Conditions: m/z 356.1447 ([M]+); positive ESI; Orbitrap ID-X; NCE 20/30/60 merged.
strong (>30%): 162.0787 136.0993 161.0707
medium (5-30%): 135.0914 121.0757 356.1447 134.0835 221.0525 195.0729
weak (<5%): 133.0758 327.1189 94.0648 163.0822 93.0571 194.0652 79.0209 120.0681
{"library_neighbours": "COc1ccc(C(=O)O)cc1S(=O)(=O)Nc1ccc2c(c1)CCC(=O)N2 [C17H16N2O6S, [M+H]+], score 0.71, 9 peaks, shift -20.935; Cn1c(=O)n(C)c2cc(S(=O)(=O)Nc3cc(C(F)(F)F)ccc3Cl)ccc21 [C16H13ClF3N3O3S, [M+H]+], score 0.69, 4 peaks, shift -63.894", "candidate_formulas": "C19H18F2N4O (+1.1 ppm), C17H23F2N2O2P (-3.6 ppm), C15H26F2O5S (-4.6 ppm), C14H18F6N4 (+4.7 ppm); 38 CHNOPSFCl formulas within 5 ppm", "formula": "C19H18F2N4O", "class": "Haloquinolines", "smiles": "Cc1cc(NC(=O)Nc2ccc(N(C)C)cc2)c2cc(F)cc(F)c2n1"}
